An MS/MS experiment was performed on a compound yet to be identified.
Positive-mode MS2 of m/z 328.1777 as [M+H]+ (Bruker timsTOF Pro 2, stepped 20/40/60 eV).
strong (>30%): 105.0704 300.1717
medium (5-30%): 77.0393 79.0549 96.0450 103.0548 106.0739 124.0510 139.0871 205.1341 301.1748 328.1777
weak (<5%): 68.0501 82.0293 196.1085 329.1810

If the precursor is [M+H]+, then M = 328.1777 - 1.0073 = 327.1704 Da.
The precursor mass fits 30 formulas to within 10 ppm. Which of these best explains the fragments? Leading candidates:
C14H22FN5O3 -0.7 ppm, 94%
C17H21N5O2 +2.7 ppm, 94%
C12H22ClN9 +5.4 ppm, 81%
Result: C17H21N5O2 (+2.7 ppm, RDBE 10). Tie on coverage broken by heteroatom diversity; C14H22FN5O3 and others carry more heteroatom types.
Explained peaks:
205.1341 C12H17N2O+, loss of C5H5N3O
139.0871 C7H11N2O+, loss of C10H11N3O
124.0510 C5H6N3O+, loss of C12H16N2O
105.0704 C8H9+, loss of C9H13N5O2
96.0450 C5H6NO+, loss of C12H16N4O
Substructures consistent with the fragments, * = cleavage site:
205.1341 *NC1CCN(Cc2ccc(C)cc2)C1=O
124.0510 *C(=O)Cc1cnnn1C
105.0704 *Cc1ccc(C)cc1
96.0450 *CN1CCC(*)C1=O
Identified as Cc1ccc(CN2CCC(NC(=O)Cc3cnnn3C)C2=O)cc1 (molecular formula C17H21N5O2).
